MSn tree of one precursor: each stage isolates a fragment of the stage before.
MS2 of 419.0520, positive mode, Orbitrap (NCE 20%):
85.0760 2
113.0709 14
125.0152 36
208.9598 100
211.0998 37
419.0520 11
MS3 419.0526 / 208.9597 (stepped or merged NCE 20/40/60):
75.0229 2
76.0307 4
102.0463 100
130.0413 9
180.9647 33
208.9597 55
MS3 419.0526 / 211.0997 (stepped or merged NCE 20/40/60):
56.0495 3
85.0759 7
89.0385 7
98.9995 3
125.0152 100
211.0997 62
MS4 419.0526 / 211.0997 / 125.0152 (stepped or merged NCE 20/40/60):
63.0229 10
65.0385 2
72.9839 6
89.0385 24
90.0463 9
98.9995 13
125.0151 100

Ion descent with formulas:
C20H21BrClN2O+, minus C11H15ClN2 gives C9H6BrO+
C20H21BrClN2O+, minus C9H5BrO gives C11H16ClN2+, minus C4H10N2 gives C7H6Cl+
{"adduct": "[M+H]+", "formula": "C20H20BrClN2O", "smiles": "O=C(C=Cc1ccc(Br)cc1)N1CCN(Cc2ccc(Cl)cc2)CC1"}
